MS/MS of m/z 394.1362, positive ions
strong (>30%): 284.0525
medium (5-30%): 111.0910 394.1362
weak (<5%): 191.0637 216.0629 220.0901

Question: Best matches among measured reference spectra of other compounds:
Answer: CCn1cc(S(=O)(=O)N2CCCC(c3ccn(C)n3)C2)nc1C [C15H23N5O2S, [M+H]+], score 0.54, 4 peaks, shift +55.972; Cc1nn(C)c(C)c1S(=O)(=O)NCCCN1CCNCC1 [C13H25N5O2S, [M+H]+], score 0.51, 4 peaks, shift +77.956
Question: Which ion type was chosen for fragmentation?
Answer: [M+H]+
Question: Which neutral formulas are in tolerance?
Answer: C16H25ClFN3O3S (0.0 ppm), C14H27ClF3N3S2 (+0.6 ppm), C17H23N5O2S2 (-1.0 ppm), C18H29Cl2NO2S (-1.7 ppm); 71 CHNOPSFCl formulas within 5 ppm
Question: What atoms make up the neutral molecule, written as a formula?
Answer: C17H23N5O2S2
Question: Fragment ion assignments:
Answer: 284.0525 C11H14N3O2S2+, 111.0910 C6H11N2+
Question: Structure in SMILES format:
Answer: Cc1nn(CCNS(=O)(=O)c2c(C)nn(C)c2C)c(C)c1-c1ccsc1
Question: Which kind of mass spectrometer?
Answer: Orbitrap ID-X
Question: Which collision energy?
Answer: NCE 20%
